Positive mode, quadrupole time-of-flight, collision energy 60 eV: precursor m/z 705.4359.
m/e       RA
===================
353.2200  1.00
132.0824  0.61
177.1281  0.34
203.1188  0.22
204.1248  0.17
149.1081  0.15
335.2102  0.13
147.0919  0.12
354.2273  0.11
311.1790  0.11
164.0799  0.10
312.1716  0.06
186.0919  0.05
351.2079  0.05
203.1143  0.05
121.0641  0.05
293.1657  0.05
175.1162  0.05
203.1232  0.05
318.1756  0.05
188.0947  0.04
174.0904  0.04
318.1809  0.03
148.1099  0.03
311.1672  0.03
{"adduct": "[2M+H]+", "formula": "C22H28N2O2", "fragments": "335.2102 C22H27N2O+, 203.1188 C12H15N2O+, 177.1281 C12H17O+, 149.1081 C9H13N2+, 132.0824 C9H10N+", "smiles": "Cc1ccc(C(C)C)c(OC(C)C(=O)Nc2cccc3c2CNCC3)c1"}
